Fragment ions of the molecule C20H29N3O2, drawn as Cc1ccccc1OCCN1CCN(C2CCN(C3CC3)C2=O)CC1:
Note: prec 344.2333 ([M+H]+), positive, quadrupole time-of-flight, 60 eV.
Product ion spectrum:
- DOMINANT (>30%): 112.1002 [C6H12N2+], 97.0765 [C5H9N2+], 96.0816 [C6H10N+], 91.0546 [C7H7+], 84.0812 [C5H10N+], 70.0655 [C4H8N+]
- INTERMEDIATE (5-30%): 99.0924 [C5H11N2+], 82.0654 [C5H8N+]
